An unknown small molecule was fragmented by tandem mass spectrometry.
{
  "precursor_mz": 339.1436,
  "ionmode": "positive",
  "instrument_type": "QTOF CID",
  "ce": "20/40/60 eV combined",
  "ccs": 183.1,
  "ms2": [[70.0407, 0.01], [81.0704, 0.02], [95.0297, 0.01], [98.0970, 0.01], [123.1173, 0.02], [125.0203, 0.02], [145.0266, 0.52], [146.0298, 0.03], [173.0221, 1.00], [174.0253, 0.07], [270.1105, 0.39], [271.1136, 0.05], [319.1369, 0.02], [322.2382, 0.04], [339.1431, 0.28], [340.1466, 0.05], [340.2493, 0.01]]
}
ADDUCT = [M+H]+
FORMULA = C16H17F3N4O
NAME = 1-[4-(difluoromethyl)-3-fluorobenzoyl]-4-[(1H-1,2,4-triazol-1-yl)methyl]piperidine
SMILES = O=C(c1ccc(C(F)F)c(F)c1)N1CCC(Cn2cncn2)CC1
